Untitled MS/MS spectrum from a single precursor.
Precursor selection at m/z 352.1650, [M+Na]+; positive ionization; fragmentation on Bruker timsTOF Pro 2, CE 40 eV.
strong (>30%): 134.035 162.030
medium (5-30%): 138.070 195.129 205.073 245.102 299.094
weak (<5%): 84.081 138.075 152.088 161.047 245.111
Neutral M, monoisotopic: 329.1739. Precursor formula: C18H23N3NaO3+. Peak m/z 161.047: C9H7NO2+. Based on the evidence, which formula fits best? C18H23N3O3. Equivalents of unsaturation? 9. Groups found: amide; benzene ring; pyrazole. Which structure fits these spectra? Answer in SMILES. Cc1nn(C)c(C)c1C(=O)NC(C)c1ccc2c(c1)OCCCO2.
